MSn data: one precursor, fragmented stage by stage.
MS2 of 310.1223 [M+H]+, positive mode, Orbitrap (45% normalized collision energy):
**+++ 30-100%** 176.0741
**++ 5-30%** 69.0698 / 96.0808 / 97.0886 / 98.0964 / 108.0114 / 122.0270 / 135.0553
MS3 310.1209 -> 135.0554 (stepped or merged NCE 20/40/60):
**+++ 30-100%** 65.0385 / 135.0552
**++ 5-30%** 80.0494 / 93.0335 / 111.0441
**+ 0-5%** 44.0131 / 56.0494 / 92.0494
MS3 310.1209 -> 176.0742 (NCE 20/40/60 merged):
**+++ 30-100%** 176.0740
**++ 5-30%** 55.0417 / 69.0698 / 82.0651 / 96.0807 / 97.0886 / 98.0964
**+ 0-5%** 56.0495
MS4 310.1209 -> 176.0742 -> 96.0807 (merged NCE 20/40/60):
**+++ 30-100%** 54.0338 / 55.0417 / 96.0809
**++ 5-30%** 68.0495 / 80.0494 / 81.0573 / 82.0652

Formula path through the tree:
C14H20N3O3S+ -(C7H13NO2S)-> C7H7N2O+
C14H20N3O3S+ -(C7H6N2O)-> C7H14NO2S+ -(CH4O2S)-> C6H10N+
1. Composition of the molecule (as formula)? C14H19N3O3S
2. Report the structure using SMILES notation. CS(=O)(=O)N1CCC(CNc2nc3ccccc3o2)CC1
